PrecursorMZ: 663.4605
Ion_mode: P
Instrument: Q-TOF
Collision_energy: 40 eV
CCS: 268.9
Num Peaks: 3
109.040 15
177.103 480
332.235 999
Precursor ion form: [2M+H]+. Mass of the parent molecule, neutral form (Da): 331.2260. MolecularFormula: C19H29N3O2. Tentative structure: Cc1c(C(=O)N2CCC(C3CCCO3)CC2)cnn1C1CCCC1.
